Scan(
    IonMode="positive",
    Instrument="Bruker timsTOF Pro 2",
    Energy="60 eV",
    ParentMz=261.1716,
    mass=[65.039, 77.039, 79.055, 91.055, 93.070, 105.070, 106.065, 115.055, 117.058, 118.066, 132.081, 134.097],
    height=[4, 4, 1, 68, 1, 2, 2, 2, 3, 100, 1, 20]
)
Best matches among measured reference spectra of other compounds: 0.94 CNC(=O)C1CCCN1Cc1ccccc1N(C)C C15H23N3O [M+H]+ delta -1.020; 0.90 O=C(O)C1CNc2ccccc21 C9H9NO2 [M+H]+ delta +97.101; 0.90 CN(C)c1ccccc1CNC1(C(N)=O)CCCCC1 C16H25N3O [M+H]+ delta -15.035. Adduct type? [M+H]+. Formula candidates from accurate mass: C11H21FN4O2 (-2.0 ppm), C14H20N4O (+2.4 ppm), C13H24O5 (+7.5 ppm); 8 CHNOPSFCl formulas within 10 ppm. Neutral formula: C14H20N4O. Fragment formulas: 134.097 C9H12N+, 118.066 C8H8N+, 91.055 C7H7+. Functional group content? tertiary amine, aniline nitrogen, benzene ring. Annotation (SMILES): n1nc(C)oc1CN(C)Cc1ccccc1N(C)C.
